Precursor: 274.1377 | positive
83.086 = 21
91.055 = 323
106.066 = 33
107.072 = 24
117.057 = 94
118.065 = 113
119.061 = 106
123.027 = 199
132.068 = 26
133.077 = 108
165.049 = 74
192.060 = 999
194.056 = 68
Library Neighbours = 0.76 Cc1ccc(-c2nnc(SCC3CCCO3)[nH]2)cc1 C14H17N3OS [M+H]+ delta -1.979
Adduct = [M+H]+
Formula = C15H19N3S
Fragments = 192.060 C9H10N3S+; 165.049 C8H9N2S+; 91.055 C7H7+
Rdbe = 8
Smiles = C1(C)(CSc2nncn2-c2ccccc2C)CCC1
Instrument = Bruker timsTOF Pro 2
Collision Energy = 40 eV
Ccs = 164.3
